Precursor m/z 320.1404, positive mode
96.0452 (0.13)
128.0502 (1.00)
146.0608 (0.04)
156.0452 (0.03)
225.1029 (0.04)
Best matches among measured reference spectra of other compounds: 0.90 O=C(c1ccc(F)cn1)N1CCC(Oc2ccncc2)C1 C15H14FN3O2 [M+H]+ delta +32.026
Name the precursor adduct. [M+H]+
Top-ranked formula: C19H17N3O2
What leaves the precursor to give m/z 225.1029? C5H5NO
Unsaturation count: 13
Deduced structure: c12ccccc1c(C(=O)N1CCC(Oc3ccncc3)C1)ncc2
MS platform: Bruker timsTOF Pro 2
CE: 40 eV
Collision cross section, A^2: 178.3
